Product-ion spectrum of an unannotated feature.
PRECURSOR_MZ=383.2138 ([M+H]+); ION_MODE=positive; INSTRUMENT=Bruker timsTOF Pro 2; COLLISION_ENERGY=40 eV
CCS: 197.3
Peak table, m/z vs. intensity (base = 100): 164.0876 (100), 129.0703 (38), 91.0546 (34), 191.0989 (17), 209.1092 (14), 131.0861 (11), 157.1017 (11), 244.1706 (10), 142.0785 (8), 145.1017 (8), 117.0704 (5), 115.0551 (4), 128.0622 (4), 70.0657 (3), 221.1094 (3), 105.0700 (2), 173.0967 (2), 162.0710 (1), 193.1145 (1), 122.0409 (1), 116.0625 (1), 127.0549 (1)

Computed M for [M+H]+: 383.2138 - 1.0073 = 382.2065
formula_candidates=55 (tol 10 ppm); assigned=C23H27FN2O2; error=+2.3 ppm; rdbe=11
So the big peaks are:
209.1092 C11H14FN2O+, loss of C12H14O
191.0989 C11H12FN2+, loss of C12H16O2
164.0876 C10H11FN+, loss of C13H17NO2
157.1017 C12H13+, loss of C11H15FN2O2
145.1017 C11H13+, loss of C12H15FN2O2
129.0703 C10H9+, loss of C13H19FN2O2
91.0546 C7H7+, loss of C16H21FN2O2
Give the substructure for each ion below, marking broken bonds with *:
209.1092 *NC1CCCN(c2cccc(F)c2)C1=O
In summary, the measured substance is O=C1C(NCC2(c3ccccc3)CCOCC2)CCCN1c1cccc(F)c1, of composition C23H27FN2O2.
